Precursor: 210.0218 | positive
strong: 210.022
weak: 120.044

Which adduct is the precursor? [M+H]+. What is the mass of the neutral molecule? 209.0147. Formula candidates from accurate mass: C7H9F2NS2 (+0.4 ppm), C9H7NO3S (-0.7 ppm), C7HF2N5O (-1.9 ppm), C6H5F2NO5 (+4.5 ppm). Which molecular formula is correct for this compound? C9H7NO3S. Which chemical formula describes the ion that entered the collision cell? C9H8NO3S+. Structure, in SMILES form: Cc1ccc(-c2nc(C(=O)O)cs2)o1. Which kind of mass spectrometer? Orbitrap ID-X. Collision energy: NCE 20%.
